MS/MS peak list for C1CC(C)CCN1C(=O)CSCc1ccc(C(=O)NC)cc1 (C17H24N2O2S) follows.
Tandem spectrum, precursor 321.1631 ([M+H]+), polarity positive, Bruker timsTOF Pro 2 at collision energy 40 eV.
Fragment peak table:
Dominant, over 30% at m/z 120.0810 [C8H10N+], 148.0762 [C9H10NO+], 149.0063 [C8H5OS+].
Intermediate, 5 to 30% at m/z 100.1122 [C6H14N+], 121.0112 [C7H5S+], 126.0919 [C7H12NO+].
Minor, up to 5% at m/z 91.0543 [C7H7+], 98.0969 [C6H12N+], 105.0336 [C7H5O+], 107.0494 [C7H7O+], 118.0414 [C8H6O+].
